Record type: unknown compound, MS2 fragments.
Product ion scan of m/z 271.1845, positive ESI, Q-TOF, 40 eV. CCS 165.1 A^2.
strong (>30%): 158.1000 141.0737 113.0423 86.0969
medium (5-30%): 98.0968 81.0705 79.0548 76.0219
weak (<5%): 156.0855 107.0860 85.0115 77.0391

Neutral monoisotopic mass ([M+H]+): 271.1845 - 1.0073 = 270.1772 Da
Considering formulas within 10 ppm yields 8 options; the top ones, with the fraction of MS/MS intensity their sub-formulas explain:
C14H26N2OS +2.4 ppm, 100%
C9H21F3N6 -2.8 ppm, 25%
C11H24F2N2O3 +6.4 ppm, 46%
C7H23FN8S +8.1 ppm, 48%
C7H23FN8S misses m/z 158.1000; C14H26N2OS gets it as C8H16NS+.
Most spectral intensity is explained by C14H26N2OS; it sits at +2.4 ppm with RDBE 3.
Main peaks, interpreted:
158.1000 C8H16NS+, loss of C6H11NO
141.0737 C8H13S+, loss of C6H14N2O
113.0423 C6H9S+, loss of C8H18N2O
86.0969 C5H12N+, loss of C9H15NOS; leucine/isoleucine immonium
81.0705 C6H9+, loss of C8H18N2OS
79.0548 C6H7+, loss of C8H20N2OS
76.0219 C2H6NS+, loss of C12H21NO
These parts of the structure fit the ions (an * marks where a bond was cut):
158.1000 *N1CCSC2CCCCC21
141.0737 *CCSC1CCCCC1*
113.0423 *SC1CCCCC1*
86.0969 *C(N)CC(C)C
Note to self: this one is CC(C)CC(N)C(=O)N1CCSC2CCCCC21, C14H26N2OS.
